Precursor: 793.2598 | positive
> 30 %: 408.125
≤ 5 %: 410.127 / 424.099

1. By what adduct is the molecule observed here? [2M+Na]+
2. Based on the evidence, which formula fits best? C21H23NO4S
3. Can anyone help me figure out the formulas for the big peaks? 408.125 C21H23NNaO4S+
4. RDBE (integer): 11
5. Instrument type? Bruker timsTOF Pro 2
6. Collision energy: 40 eV
7. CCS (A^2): 260.0
